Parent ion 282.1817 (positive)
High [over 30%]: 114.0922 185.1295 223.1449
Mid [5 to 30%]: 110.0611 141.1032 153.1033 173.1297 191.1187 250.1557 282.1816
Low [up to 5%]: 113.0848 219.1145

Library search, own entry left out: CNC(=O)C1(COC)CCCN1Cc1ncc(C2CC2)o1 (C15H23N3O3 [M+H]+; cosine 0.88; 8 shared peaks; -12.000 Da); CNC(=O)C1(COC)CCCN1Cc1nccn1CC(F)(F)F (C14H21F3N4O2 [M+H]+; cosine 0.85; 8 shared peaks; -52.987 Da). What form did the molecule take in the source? [M+H]+. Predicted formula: C14H23N3O3. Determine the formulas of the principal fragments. 223.1449 C12H19N2O2+; 185.1295 C9H17N2O2+; 173.1297 C8H17N2O2+; 114.0922 C6H12NO+; 110.0611 C6H8NO+. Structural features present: amide; methoxy; tertiary amine; pyrrolidine. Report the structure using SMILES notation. CNC(=O)C1(COC)CCCN1Cc1nc(C)c(C)o1. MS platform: Bruker timsTOF Pro 2. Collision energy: 20 eV. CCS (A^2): 163.8.
